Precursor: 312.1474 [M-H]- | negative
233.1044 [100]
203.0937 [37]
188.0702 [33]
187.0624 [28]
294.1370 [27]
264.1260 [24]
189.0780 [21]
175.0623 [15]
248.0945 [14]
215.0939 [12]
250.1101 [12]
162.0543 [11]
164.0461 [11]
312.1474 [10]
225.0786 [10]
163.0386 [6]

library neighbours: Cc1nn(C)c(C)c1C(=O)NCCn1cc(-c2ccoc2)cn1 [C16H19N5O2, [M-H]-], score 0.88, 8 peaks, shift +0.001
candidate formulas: C13H28FNO2S2 (+0.4 ppm), C10H25Cl2N7 (-0.6 ppm), C16H19N5O2 (+2.6 ppm); 13 CHNOPSFCl formulas within 5 ppm
formula: C16H19N5O2
smiles: Cc1nc(N2CCOCC2)nc(C)c1NC(=O)c1ccncc1
instrument: Orbitrap ID-X
collision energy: NCE 60
